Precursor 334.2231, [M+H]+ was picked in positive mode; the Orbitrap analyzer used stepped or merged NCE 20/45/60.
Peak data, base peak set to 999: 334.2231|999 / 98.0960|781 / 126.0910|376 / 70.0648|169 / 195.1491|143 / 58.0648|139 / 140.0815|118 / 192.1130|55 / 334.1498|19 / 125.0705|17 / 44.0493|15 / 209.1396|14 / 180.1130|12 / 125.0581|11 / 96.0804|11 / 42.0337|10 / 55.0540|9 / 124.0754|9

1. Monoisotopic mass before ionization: 333.2165
2. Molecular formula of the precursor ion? C17H28N5O2+
3. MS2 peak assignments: 126.0910 C7H12NO+; 98.0960 C6H12N+; 70.0648 C4H8N+
4. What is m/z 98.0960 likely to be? C6H12N+
5. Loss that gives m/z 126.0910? C10H16N4O
6. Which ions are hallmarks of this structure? 70.0648 = pyrrolinium (proline/pyrrolidine immonium)
7. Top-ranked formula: C17H27N5O2
8. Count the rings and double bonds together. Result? 7
9. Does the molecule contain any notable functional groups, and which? amide; tertiary amine; aniline nitrogen; piperidine; pyrrolidine
10. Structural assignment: CN1CCCC(C(=O)N2CCC(Oc3ccc(N(C)C)nn3)C2)C1
11. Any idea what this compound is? (3-((6-(dimethylamino)pyridazin-3-yl)oxy)pyrrolidin-1-yl)(1-methylpiperidin-3-yl)methanone
